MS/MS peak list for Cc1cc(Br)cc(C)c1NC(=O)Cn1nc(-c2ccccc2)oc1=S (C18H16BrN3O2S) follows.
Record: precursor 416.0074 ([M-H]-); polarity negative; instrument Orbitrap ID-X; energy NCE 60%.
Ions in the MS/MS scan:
High (>30%)	57.9750 / 145.0395 / 222.9859
Mid (5-30%)	41.9979 [CNO-] / 78.9181 [Br-] / 117.0449 / 177.0114 [C8H5N2OS-]
Low (<5%)	89.0388
